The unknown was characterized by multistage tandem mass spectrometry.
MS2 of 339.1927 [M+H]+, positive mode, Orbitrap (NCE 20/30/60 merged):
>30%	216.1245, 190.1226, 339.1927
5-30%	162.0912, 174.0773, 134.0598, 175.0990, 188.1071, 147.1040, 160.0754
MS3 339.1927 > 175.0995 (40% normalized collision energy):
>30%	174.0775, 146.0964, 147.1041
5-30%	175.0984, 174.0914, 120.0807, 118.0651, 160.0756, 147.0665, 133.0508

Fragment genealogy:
C18H23N6O+ -(C7H10N5)-> C11H13NO+
Anyone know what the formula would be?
C18H22N6O
Elucidated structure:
COc1cccc(N2CCCC(Nc3ncnc4c3cnn4C)C2)c1
